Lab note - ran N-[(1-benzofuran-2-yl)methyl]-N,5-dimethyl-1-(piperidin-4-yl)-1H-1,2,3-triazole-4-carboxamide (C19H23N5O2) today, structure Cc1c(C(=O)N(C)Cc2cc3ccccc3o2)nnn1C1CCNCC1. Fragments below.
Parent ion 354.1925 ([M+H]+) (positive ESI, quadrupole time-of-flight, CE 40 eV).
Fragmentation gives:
mass/charge | I | Annotation
131.050 | 1.000 | C9H7O+
84.082 | 0.402 | C5H10N+
82.066 | 0.346 | C5H8N+
226.087 | 0.302 | 
136.076 | 0.226 | 
189.103 | 0.139 | 
191.119 | 0.102 | 
175.088 | 0.097 | 
167.143 | 0.097 | 
190.110 | 0.089 | C9H12N5+
172.077 | 0.086 | C11H10NO+
108.081 | 0.074 | 
186.092 | 0.058 | 
202.088 | 0.056 | 
200.072 | 0.053 | 
CCS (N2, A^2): 183.3
